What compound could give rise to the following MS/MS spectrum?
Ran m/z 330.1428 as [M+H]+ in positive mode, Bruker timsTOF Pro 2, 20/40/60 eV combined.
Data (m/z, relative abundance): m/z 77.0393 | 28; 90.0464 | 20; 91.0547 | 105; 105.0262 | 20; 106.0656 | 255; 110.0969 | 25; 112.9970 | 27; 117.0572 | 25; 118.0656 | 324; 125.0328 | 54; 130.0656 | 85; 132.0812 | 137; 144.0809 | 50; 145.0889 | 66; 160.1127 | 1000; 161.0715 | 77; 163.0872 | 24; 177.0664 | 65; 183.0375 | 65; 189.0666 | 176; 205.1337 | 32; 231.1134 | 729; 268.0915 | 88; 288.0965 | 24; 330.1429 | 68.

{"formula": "C15H18F3N3O2", "smiles": "O=C(CN(CC1CC1)c1ccccc1)NC(=O)NCC(F)(F)F"}
